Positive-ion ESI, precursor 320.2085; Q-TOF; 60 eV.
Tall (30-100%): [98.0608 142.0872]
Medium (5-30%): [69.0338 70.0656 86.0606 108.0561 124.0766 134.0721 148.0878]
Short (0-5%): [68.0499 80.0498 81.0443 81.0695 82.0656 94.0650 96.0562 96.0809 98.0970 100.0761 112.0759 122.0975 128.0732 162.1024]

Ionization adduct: [M+H]+. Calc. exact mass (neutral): 319.2008. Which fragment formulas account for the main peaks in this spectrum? 142.0872 C7H12NO2+; 134.0721 C7H8N3+; 124.0766 C7H10NO+; 108.0561 C5H6N3+; 98.0608 C5H8NO+; 86.0606 C4H8NO+; 70.0656 C4H8N+; 69.0338 C4H5O+. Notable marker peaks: 70.0656 = pyrrolinium (proline/pyrrolidine immonium). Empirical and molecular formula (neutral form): C16H25N5O2. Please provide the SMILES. O=C1CCCN1CC(O)CN1CCC(Nc2cccnn2)CC1. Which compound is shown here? 1-(2-hydroxy-3-{4-[(pyridazin-3-yl)amino]piperidin-1-yl}propyl)pyrrolidin-2-one.
